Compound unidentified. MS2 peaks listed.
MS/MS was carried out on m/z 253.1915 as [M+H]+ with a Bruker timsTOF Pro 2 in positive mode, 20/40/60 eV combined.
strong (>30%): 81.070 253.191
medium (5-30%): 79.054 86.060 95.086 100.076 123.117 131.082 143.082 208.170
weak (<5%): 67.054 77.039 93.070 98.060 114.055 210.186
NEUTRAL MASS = 252.1838
FORMULA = C14H24N2O2
GROUPS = amide, tertiary amine, morpholine
SMILES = CC1=CCCC(C)C1CN1CCOC(C(N)=O)C1
